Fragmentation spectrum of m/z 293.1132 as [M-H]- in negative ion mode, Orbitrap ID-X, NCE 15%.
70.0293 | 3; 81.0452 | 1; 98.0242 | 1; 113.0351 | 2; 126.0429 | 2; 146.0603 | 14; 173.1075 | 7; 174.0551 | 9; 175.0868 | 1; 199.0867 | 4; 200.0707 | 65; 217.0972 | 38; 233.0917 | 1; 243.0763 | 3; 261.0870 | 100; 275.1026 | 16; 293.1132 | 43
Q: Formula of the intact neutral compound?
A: C14H18N2O5
Q: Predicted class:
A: Amino acids, peptides, and analogues
Q: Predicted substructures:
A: carboxylic acid; ester; amide; methoxy; primary amine; benzene ring
Q: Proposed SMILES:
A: COC(=O)C(Cc1ccccc1)NC(=O)C(N)CC(=O)O
Q: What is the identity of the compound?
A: aspartame
